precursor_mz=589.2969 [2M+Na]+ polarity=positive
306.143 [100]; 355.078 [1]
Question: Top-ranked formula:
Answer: C13H21N3O4
Question: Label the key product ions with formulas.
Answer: 306.143 C13H21N3NaO4+
Question: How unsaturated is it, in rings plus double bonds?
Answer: 5
Question: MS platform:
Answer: Bruker timsTOF Pro 2
Question: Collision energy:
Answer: 20 eV
Question: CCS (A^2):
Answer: 222.2
